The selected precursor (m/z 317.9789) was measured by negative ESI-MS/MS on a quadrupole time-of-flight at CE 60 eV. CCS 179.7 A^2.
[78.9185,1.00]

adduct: [M-H]-
formula: C11H11BrFNO4
fragments: 78.9185 Br-
name: 3-[2-(2-bromo-4-fluorophenoxy)acetamido]propanoic acid
smiles: O=C(O)CCNC(=O)COc1ccc(F)cc1Br
